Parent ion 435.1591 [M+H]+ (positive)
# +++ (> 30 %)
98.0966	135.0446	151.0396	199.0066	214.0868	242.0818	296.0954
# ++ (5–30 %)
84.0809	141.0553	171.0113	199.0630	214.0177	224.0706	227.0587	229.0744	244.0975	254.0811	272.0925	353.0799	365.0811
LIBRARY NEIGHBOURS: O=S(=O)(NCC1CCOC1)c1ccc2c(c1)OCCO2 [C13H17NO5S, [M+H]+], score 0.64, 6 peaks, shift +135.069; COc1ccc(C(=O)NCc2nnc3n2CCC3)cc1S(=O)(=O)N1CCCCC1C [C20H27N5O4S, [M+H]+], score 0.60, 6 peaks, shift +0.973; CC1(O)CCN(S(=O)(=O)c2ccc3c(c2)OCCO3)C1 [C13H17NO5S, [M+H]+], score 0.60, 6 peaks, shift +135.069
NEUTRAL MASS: 434.1512
CANDIDATE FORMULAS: C21H26N2O6S (+1.5 ppm), C16H27ClF4N4OS (-2.8 ppm), C15H31ClN2O8S (+6.6 ppm), C16H31ClO11 (-8.4 ppm), C22H24F2N2O3S (+9.8 ppm); 216 CHNOPSFCl formulas within 10 ppm
FORMULA: C21H26N2O6S
FRAGMENTS: 296.0954 C14H18NO4S+, 242.0818 C14H12NO3+, 199.0066 C8H7O4S+, 135.0446 C8H7O2+, 98.0966 C6H12N+
RDBE: 10
SMILES: COc1cc(O)cc(NC(=O)c2ccc(OC)c(S(=O)(=O)N3CCCCC3C)c2)c1
INSTRUMENT: Bruker timsTOF Pro 2
COLLISION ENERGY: 40 eV
CCS: 212.9
